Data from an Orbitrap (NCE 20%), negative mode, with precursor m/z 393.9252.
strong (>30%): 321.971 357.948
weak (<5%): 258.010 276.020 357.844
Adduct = [M+Cl]-
Formula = C9H11Cl2N3O4S2
Class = Benzothiadiazines
Smiles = N1c2cc(Cl)c(S(N)(=O)=O)cc2S(=O)(=O)N(C)C1CCl
Name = methyclothiazide
